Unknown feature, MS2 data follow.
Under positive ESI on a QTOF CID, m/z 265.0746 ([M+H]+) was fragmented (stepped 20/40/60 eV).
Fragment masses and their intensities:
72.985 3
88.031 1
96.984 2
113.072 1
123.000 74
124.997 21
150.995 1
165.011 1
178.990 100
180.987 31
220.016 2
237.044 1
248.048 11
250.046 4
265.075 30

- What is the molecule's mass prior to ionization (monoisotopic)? 264.0666
- Give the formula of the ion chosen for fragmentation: C13H14ClN2O2+
- What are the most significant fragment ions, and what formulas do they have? 248.048 C13H11ClNO2+; 178.990 C9H4ClO2+; 123.000 C7H4Cl+
- What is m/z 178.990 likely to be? C9H4ClO2+
- Losses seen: H3N (ammonia) to 248.048
- Anyone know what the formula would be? C13H13ClN2O2
- Compute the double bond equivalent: 8
- Anyone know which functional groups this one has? amide, primary amine, benzene ring, pyrrolidine, furan, aryl chloride
- Candidate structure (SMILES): C(=O)(c1cc2cccc(Cl)c2o1)N1CCC(N)C1
- Identity: 1-(7-chloro-1-benzofuran-2-carbonyl)pyrrolidin-3-amine
